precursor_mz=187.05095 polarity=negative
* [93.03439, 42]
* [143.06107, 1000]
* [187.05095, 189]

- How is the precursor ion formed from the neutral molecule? [M-H]-
- What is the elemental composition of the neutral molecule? C10H8N2O2
- Library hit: 7-Methylquinoxaline-6-carboxylic acid
- Enter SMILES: c1cnc2cc(C)c(C(=O)O)cc2n1
- Instrument: Orbitrap ID-X, MSn scans merged into one pseudo-MS2
- Collision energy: merged NCE 15/20/40/60
